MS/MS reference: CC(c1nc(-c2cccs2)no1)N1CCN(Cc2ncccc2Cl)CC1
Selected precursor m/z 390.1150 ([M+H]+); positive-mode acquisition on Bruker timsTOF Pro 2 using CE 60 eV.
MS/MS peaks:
**Big peaks** 112.100, 97.076, 126.011
**Mid-size peaks** 125.108, 111.092, 83.060, 169.053, 152.027, 82.065, 140.026, 167.038
**Small peaks** 84.081, 70.065, 153.026, 90.034, 117.058, 68.050, 209.073
Ion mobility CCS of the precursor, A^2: 193.9
